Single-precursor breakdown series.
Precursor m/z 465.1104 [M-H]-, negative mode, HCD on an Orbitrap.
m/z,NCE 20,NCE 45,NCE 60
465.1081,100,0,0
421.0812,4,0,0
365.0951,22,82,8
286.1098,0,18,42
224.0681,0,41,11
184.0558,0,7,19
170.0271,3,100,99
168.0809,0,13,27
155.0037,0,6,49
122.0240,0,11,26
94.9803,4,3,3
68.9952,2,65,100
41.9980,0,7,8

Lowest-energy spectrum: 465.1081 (C22H20F3N2O4S-) on top. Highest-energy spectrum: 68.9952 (CF3-) on top.
Question: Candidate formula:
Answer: C22H21F3N2O4S
Question: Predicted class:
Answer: Benzene and substituted derivatives / Anilides
Question: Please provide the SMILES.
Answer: Cc1c(C(=O)Nc2ccc(S(C)(=O)=O)cc2)cn(CCO)c1-c1ccccc1C(F)(F)F
Question: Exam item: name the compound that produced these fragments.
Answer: Esaxerenone
